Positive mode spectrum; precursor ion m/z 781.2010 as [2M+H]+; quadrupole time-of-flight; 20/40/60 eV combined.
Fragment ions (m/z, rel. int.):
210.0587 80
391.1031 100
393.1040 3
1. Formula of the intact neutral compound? C18H16F2N4O2S
2. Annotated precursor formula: C36H33F4N8O4S2+
